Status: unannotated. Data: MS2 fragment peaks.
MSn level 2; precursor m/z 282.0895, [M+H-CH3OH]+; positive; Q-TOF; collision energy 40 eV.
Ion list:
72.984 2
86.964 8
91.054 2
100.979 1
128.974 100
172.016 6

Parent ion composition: C14H17ClNO3+
Give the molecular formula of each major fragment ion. 172.016 C7H7ClNO2+, 128.974 C5H2ClO2+
Note: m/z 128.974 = C5H2ClO2+
Based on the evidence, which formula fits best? C15H20ClNO4
How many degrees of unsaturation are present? 6
Substructures: amide, methoxy, morpholine, furan, aryl chloride
Give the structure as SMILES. COC1CCCC1C1COCCN1C(=O)c1ccoc1Cl
